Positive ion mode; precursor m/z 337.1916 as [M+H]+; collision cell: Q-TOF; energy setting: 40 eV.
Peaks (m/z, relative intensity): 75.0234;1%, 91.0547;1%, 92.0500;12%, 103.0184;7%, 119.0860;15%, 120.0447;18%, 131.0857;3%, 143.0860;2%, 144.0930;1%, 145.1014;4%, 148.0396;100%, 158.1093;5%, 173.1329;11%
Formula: C21H24N2O2
Smiles: Cc1cccc(C2CCCCN2C(=O)c2cccc(C(N)=O)c2)c1C
Name: 3-[2-(2,3-dimethylphenyl)piperidine-1-carbonyl]benzamide
